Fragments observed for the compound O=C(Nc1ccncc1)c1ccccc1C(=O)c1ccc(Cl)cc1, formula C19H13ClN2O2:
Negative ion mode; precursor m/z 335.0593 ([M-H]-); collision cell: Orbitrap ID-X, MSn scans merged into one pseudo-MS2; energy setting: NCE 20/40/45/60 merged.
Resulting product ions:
41.9984	3 "CNO-"
66.0348	3
93.0457	57 "C5H5N2-"
94.0297	2
111.0008	3 "C6H4Cl-"
167.0614	4 "C11H7N2-"
168.0454	3
194.0484	7
195.0562	10 "C12H7N2O-"
197.0719	15 "C12H9N2O-"
205.0426	2
214.0191	7 "C13H7ClO-"
215.0266	15 "C13H8ClO-"
223.0512	20 "C13H7N2O2-"
335.0590	100 "C19H12ClN2O2-"
